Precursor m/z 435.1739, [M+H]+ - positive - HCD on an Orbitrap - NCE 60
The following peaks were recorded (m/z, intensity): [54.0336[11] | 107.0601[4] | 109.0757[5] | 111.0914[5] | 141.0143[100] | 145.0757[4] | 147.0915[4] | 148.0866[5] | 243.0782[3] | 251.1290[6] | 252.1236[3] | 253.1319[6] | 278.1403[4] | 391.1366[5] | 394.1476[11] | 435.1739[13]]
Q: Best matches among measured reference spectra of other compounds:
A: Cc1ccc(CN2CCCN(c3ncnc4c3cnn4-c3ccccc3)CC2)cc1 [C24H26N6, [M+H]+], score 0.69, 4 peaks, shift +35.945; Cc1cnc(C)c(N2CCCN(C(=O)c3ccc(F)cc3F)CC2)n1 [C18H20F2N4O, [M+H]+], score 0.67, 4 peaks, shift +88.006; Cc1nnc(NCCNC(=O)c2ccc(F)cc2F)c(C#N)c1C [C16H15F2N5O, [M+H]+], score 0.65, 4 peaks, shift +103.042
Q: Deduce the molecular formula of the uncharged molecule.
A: C23H20F2N6O
Q: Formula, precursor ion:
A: C23H21F2N6O+
Q: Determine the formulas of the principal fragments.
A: 141.0143 C7H3F2O+; 111.0914 C6H11N2+; 109.0757 C6H9N2+
Q: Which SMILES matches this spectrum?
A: Cc1nn(-c2ccc(Nc3ccc(NC(=O)c4c(F)cccc4F)cc3)nn2)c(C)c1C
